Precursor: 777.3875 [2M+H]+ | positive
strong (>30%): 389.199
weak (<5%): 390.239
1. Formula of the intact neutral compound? C23H24N4O2
2. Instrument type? Bruker timsTOF Pro 2
3. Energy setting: 20 eV
4. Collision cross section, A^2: 267.8
